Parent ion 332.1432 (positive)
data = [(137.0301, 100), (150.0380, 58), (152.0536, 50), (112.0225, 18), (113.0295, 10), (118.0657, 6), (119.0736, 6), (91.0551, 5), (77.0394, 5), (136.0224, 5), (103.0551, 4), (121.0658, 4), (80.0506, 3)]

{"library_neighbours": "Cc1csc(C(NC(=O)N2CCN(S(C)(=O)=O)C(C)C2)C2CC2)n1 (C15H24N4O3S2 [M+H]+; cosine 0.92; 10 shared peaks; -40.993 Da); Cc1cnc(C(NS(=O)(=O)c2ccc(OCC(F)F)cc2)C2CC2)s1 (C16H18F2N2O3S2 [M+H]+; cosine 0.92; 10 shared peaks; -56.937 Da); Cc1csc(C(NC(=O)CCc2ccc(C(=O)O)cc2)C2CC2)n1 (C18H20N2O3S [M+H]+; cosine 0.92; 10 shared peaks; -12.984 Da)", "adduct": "[M+H]+", "neutral_mass": "331.1354", "formula": "C17H21N3O2S", "smiles": "Cc1csc(C(NC(=O)NC(C)c2cccc(O)c2)C2CC2)n1", "instrument": "Bruker timsTOF Pro 2", "collision_energy": "60 eV", "ccs": "176.0"}
